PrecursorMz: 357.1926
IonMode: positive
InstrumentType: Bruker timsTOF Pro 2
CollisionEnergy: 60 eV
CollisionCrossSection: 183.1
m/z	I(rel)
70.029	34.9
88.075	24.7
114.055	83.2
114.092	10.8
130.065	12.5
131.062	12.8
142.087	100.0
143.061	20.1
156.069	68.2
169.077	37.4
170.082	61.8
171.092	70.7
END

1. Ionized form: [M+H]+
2. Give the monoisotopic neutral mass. 356.1848
3. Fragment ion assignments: 171.092 C11H11N2+, 170.082 C8H12NO3+, 169.077 C11H9N2+, 156.069 C10H8N2+, 142.087 C7H12NO2+, 114.055 C5H8NO2+, 88.075 C4H10NO+, 70.029 C3H4NO+
4. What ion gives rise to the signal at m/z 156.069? C10H8N2+
5. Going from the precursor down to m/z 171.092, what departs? C8H14N2O3
6. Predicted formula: C19H24N4O3
7. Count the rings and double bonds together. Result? 10
8. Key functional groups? amide; benzene ring; morpholine; imidazole
9. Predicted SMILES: O=C(CCC(=O)N1CCOCC1)NCc1nc2ccccc2n1C1CC1
10. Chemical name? N-[(1-cyclopropyl-1H-1,3-benzodiazol-2-yl)methyl]-4-(morpholin-4-yl)-4-oxobutanamide
